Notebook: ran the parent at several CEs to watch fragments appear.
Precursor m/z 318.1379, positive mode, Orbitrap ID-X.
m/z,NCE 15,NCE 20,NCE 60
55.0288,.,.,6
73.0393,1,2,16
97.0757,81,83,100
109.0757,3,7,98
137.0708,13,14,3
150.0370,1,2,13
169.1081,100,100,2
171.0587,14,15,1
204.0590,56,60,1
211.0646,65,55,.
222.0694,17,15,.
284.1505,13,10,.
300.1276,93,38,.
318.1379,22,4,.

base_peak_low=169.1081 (C7H13N4O+); base_peak_high=97.0757 (C5H9N2+)
Question: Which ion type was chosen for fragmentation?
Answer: [M+H]+
Question: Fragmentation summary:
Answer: 300.1276 C15H18N5S+, 222.0694 C10H12N3OS+, 211.0646 C8H11N4OS+, 204.0590 C10H10N3S+, 169.1081 C7H13N4O+, 150.0370 C8H8NS+, 137.0708 C7H9N2O+, 109.0757 C6H9N2+
Question: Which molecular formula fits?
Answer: C15H19N5OS
Question: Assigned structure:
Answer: n1c(C)cc(C)n1CC(=O)NNC(=S)Nc1cccc(C)c1
